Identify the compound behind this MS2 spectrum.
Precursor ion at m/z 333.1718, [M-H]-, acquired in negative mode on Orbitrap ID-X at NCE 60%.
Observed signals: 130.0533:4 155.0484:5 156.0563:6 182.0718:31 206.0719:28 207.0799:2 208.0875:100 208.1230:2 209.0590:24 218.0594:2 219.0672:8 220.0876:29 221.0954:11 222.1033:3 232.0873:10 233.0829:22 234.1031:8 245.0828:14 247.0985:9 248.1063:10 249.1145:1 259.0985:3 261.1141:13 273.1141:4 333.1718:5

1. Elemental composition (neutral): C20H22N4O
2. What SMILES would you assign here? CCc1c(C)c(C#N)c2nc3ccccc3n2c1NCC1CCCO1
